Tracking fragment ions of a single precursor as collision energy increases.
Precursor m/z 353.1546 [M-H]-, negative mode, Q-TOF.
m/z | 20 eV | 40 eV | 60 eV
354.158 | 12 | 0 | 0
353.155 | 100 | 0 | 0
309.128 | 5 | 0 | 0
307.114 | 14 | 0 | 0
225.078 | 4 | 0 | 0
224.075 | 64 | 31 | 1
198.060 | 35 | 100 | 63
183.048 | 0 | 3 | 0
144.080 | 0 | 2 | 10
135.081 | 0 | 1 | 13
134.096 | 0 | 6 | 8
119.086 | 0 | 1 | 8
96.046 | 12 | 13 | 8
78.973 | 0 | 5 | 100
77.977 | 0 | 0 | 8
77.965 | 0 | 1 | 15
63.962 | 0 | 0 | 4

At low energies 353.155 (C17H25N2O4S-) dominates the spectrum; 78.973 (HNO2S-) does so at high energies.
{"formula": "C17H26N2O4S", "smiles": "CCOC1CC1NC(=O)CCNS(=O)(=O)c1c(C)cc(C)cc1C"}
